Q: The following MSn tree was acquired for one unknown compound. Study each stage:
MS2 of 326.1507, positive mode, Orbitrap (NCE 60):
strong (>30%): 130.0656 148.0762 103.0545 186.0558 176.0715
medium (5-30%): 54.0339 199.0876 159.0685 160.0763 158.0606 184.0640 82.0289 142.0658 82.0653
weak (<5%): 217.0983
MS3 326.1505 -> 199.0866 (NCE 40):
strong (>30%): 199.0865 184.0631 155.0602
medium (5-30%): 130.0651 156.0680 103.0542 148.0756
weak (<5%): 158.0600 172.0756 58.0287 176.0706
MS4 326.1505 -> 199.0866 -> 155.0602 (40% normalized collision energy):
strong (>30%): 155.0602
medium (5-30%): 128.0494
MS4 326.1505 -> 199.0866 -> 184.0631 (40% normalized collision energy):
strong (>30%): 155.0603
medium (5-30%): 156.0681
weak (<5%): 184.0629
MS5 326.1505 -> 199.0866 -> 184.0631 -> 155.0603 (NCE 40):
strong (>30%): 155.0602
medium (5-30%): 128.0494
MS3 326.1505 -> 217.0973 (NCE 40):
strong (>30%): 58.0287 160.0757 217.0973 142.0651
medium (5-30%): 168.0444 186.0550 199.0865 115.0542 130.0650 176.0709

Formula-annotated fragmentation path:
C18H20N3O3+ -(C6H9NO2)-> C12H11N2O+ -(C2H4O)-> C10H7N2+
C18H20N3O3+ -(C6H9NO2)-> C12H11N2O+ -(CH3)-> C11H8N2O+ -(CHO)-> C10H7N2+
C18H20N3O3+ -(C6H7NO)-> C12H13N2O2+
- What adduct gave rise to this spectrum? [M+H]+
- Molecular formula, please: C18H19N3O3
- Enter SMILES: O=c1cc(C)c2ccc(C(=O)N(C)Cc3conc3CC)cc2[nH]1
